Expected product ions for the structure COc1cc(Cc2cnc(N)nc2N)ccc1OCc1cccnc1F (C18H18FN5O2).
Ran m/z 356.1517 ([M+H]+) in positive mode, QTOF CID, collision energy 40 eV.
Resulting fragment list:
1) 245.1037 ... 100% C12H13N4O2+
2) 217.1085 ... 12% C11H13N4O+
3) 216.1008 ... 6% C13H14NO2+
4) 123.0668 ... 9% C5H7N4+
CCS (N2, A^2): 175.3
